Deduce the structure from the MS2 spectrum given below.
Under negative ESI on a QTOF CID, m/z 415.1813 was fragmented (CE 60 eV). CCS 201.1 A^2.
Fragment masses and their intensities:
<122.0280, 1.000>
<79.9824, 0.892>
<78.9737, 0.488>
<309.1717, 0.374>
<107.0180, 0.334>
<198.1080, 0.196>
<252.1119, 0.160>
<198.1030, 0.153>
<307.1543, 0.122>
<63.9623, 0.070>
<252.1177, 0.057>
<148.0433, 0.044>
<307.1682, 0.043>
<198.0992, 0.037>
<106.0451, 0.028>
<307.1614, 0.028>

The [M-H]- assignment implies a neutral mass of 415.1813 + 1.0073 = 416.1886 Da.
Within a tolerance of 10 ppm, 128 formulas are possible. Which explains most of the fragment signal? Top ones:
C13H30ClFN8O2S +0.2 ppm, 99%
C21H28N4O3S +0.9 ppm, 100%
C20H30ClFN2O4 +1.8 ppm, 98%
C19H30FN2O5P +2.3 ppm, 98%
C17H32F3N2O2PS +2.8 ppm, 100%
Equal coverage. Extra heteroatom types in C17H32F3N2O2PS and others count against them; C21H28N4O3S stands (+0.9 ppm, RDBE 10).
Interpretation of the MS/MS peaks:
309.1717 C18H21N4O-, loss of C3H6O2S
122.0280 C3H8NO2S-, loss of C18H19N3O
107.0180 C3H7O2S-, loss of C18H20N4O
79.9824 H2NO2S-, loss of C21H25N3O
78.9737 HNO2S-, loss of C21H26N3O
Substructure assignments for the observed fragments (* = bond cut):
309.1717 *N1CCC(C(=O)Nc2c3c(nn2-c2ccccc2)CCC3)CC1
122.0280 *N(*)S(=O)(=O)CCC
107.0180 *S(=O)(=O)CCC
Hence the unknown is CCCS(=O)(=O)N1CCC(C(=O)Nc2c3c(nn2-c2ccccc2)CCC3)CC1, corresponding to C21H28N4O3S.
